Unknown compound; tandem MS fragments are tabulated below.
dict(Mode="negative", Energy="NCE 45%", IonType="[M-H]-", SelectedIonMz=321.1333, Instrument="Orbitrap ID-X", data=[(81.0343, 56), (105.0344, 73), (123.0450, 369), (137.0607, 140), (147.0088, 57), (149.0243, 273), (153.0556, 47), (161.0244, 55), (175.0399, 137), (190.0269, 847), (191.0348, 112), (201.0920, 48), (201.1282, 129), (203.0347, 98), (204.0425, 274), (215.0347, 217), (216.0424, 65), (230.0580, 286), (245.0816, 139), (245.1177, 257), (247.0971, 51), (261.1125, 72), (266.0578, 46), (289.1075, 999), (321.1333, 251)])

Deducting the [M-H]- adduct from the precursor gives 321.1333 + 1.0073 = 322.1406 Da.
My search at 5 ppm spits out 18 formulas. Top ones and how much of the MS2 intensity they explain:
C11H23N4O5P -0.1 ppm, 84%
C10H19FN6O5 +1.5 ppm, 65%
C8H21F3N6O2S +2.2 ppm, 54%
C15H24F2O3S -2.6 ppm, 85%
C17H22O6 -3.3 ppm, 95%
Formula C17H22O6 matches the most product ion signal (-3.3 ppm, 7 rings plus double bonds).
Product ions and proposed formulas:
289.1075 C16H17O5-, loss of methanol (CH4O)
261.1125 C15H17O4-, loss of C2H4O2
247.0971 C14H15O4-, loss of C3H6O2 (methyl acetate or propionic acid)
245.1177 C15H17O3-, loss of C2H4O3
245.0816 C14H13O4-, loss of C3H8O2
Final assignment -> 11-beta-methoxycurvularin, C17H22O6, C1(OC)CCCC(C)OC(=O)Cc2cc(O)cc(O)c2C(=O)C1
Note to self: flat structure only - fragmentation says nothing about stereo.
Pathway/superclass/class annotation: Polyketides; Macrolides
Best-documented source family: Trichocomaceae
